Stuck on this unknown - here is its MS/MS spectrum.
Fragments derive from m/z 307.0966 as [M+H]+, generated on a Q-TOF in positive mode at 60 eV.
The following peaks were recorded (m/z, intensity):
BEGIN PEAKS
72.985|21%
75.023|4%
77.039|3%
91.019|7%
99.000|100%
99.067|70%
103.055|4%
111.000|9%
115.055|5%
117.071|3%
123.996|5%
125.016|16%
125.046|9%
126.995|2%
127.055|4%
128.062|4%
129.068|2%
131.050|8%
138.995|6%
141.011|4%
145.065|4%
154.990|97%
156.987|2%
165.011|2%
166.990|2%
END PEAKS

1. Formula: C14H15ClN4O2
2. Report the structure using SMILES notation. Cn1cnnc1NC(=O)c1c(Cl)cccc1OCC1CC1
